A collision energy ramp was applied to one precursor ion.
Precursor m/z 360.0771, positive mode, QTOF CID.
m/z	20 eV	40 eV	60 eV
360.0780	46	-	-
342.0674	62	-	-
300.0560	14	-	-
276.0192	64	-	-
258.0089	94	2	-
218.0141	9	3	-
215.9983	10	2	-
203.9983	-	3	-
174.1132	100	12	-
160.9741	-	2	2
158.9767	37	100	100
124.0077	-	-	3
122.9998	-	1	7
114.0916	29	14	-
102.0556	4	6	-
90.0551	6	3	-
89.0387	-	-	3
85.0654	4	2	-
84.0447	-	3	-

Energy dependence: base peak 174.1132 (C8H16NO3+) at low CE -> 158.9767 (C7H5Cl2+) at high CE.
Q: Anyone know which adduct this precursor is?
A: [M+H]+
Q: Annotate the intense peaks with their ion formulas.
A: 342.0674 C16H18Cl2NO3+, 300.0560 C14H16Cl2NO2+, 276.0192 C11H12Cl2NO3+, 258.0089 C11H10Cl2NO2+, 215.9983 C9H8Cl2NO+, 174.1132 C8H16NO3+, 158.9767 C7H5Cl2+, 114.0916 C6H12NO+
Q: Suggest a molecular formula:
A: C16H19Cl2NO4
Q: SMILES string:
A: C(=O)(Cc1c(Cl)cccc1Cl)N(CCC(=O)O)C1CCOCC1
Q: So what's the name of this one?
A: 3-[2-(2,6-dichlorophenyl)-N-(oxan-4-yl)acetamido]propanoic acid
